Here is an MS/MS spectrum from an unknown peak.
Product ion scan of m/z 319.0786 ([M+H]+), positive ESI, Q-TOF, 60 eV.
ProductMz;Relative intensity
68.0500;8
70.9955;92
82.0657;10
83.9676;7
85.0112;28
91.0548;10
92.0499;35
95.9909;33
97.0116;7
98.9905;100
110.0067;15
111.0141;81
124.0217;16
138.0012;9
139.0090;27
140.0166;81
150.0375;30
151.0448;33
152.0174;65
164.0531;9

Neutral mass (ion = [M+H]+): 319.0786 - 1.0073 = 318.0713 Da.
Elemental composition C12H18N2O4S2 (+1.6 ppm, RDBE 5), picked from 82 formulas within 10 ppm.
Annotated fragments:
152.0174 C7H6NOS+, loss of C5H13NO3S
150.0375 C8H8NS+, loss of C4H11NO4S
140.0166 C6H6NOS+, loss of C6H13NO3S
111.0141 C5H5NS+, loss of C7H14NO4S
98.9905 C4H3OS+, loss of C8H16N2O3S
95.9909 C4H2NS+, loss of C8H17NO4S
70.9955 C3H3S+, loss of C9H16N2O4S
The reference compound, COC(=O)c1nc(CCNS(=O)(=O)C2(C)CC2)sc1C, has the formula C12H18N2O4S2.
